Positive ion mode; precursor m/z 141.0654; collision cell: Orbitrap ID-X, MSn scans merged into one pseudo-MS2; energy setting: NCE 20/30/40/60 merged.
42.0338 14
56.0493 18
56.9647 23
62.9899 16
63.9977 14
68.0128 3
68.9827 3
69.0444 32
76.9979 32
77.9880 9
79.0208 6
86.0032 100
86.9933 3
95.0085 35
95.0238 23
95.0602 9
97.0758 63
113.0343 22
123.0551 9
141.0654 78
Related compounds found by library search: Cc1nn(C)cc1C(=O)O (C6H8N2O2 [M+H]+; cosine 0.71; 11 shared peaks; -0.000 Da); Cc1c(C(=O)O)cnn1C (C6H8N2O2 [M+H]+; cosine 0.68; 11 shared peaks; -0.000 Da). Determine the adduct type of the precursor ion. [M+H]+. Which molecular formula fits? C6H8N2O2. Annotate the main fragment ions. 123.0551 C6H7N2O+; 113.0343 C4H5N2O2+; 97.0758 C5H9N2+; 95.0602 C5H7N2+; 95.0238 C4H3N2O+; 69.0444 C3H5N2+. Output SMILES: O=C(O)c1cnn(CC)c1.
